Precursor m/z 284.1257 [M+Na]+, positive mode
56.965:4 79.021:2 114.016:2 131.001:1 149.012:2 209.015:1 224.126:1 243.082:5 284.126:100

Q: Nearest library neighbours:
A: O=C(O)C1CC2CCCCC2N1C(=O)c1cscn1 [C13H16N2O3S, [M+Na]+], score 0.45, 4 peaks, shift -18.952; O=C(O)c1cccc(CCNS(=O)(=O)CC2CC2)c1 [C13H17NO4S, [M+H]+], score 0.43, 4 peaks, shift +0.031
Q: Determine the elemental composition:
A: C15H19NO3
Q: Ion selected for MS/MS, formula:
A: C15H19NNaO3+
Q: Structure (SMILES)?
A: Cc1cc(C)cc(C(=O)N2CCCC(C(=O)O)C2)c1
Q: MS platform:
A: Orbitrap ID-X
Q: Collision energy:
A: stepped or merged NCE 20/30/60
